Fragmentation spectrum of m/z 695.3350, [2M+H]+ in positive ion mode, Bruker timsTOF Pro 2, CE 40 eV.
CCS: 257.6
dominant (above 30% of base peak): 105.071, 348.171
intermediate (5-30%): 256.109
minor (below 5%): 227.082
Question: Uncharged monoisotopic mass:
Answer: 347.1634
Question: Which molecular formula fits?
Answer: C21H21N3O2
Question: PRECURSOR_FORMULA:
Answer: C42H43N6O4+
Question: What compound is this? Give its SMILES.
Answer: Cc1ccc(CN2CC(c3nc(-c4ccc(C)cc4)no3)CC2=O)cc1
